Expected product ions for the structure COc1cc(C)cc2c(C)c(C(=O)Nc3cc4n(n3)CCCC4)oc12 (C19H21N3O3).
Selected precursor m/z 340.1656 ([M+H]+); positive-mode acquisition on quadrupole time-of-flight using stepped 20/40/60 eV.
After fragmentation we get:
major (30-100%): 164.083 [C8H10N3O+] 322.156 [C19H20N3O2+] 340.167 [C19H22N3O3+] | moderate (5-30%): 122.036 [C5H4N3O+] 149.097 [C10H13O+] 162.068 [C8H8N3O+] 177.092 [C11H13O2+] 203.071 [C12H11O3+] 307.133 [C18H17N3O2+] | minor (0-5%): 91.055 117.071 [C9H9+] 147.081 [C10H11O+]
CCS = 187.6
